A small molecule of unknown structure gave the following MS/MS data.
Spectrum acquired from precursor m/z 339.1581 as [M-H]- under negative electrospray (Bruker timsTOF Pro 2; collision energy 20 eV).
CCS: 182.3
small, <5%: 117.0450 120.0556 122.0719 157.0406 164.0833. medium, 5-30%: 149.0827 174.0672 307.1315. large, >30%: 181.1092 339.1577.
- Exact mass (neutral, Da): 340.1648
- What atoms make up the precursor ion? C17H19N6O2-
- Write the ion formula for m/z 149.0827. C7H9N4-
- State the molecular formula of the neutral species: C17H20N6O2
- rdbe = 11
- In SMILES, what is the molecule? COC1CC(c2nc(C)n[nH]2)N(C(=O)Cn2ncc3ccccc32)C1
- Which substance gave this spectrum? 2-(1H-indazol-1-yl)-1-[(2S,4R)-4-methoxy-2-(3-methyl-1H-1,2,4-triazol-5-yl)pyrrolidin-1-yl]ethan-1-one
